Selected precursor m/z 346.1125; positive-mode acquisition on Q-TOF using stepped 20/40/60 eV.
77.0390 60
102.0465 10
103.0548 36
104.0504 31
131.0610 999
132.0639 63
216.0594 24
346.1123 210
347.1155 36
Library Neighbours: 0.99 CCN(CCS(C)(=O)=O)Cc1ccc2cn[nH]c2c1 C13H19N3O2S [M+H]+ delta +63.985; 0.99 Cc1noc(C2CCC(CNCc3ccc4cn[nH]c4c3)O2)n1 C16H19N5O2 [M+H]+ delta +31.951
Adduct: [M+H]+
Candidate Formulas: C18H17ClFN3O (+2.3 ppm), C7H16F5N5O5 (-5.6 ppm), C16H19N5S2 (-8.6 ppm); 72 CHNOPSFCl formulas within 10 ppm
Formula: C18H17ClFN3O
Fragments: 103.0548 C8H7+; 77.0390 C6H5+
Smiles: Fc1ccc(C2CN(Cc3ccc4cn[nH]c4c3)CCO2)c(Cl)c1
Name: 6-{[2-(2-chloro-4-fluorophenyl)morpholin-4-yl]methyl}-1H-indazole
